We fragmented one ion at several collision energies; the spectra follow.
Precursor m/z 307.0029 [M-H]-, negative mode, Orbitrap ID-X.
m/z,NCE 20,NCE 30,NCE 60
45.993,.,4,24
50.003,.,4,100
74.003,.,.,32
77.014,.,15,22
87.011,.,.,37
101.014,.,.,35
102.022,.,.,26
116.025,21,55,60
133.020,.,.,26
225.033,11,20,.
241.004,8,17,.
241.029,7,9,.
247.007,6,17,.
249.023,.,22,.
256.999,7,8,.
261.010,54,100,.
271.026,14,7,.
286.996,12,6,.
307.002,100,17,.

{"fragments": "286.996 C12H4ClN4O3-, 271.026 C12H4FN4O3-, 261.010 C12H5ClFN3O-, 247.007 C12H5ClFN2O-, 225.033 C12H4FN3O-, 116.025 C6H2N3-, 102.022 C6H2N2-, 101.014 C6HN2-", "formula": "C12H6ClFN4O3", "class": "Benzoxadiazoles", "smiles": "O=[N+]([O-])c1c(Nc2cc(F)cc(Cl)c2)ccc2nonc12"}
